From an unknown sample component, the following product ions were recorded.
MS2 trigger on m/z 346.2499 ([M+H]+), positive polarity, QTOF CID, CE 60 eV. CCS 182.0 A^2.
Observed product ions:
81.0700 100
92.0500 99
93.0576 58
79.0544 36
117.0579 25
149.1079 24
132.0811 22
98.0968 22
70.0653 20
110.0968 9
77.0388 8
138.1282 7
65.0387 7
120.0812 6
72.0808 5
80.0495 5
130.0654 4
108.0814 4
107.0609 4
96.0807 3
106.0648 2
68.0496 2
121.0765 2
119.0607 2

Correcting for [M+H]+, the parent compound comes out at 346.2499 - 1.0073 = 345.2426 Da.
14 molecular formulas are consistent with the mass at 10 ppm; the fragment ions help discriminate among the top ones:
C13H31N9S +0.9 ppm, 88%
C20H31N3O2 +2.9 ppm, 99%
C13H28FN9O +7.4 ppm, 94%
C15H29F2N7 -7.6 ppm, 94%
C25H31N -8.8 ppm, 93%
Fragment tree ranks C20H31N3O2 first (+2.9 ppm, RDBE 7).
So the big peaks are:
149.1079 C9H13N2+, loss of C11H19NO2
132.0811 C9H10N+, loss of C11H22N2O2
117.0579 C8H7N+, loss of C12H25N2O2
98.0968 C6H12N+, loss of C14H20N2O2
93.0576 C6H7N+, loss of C14H25N2O2
92.0500 C6H6N+, loss of C14H26N2O2
81.0700 C6H9+, loss of C14H23N3O2
79.0544 C6H7+, loss of C14H25N3O2
70.0653 C4H8N+, loss of C16H24N2O2
Pieces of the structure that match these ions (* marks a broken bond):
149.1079 *N(Cc1ccccn1)C1CC1
98.0968 *CC1CCC(N*)C1
93.0576 *Cc1ccccn1
92.0500 *Cc1ccccn1
Output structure c1ccnc(CN(CC2CCC(NC(=O)OC(C)(C)C)C2)C2CC2)c1, formula C20H31N3O2.
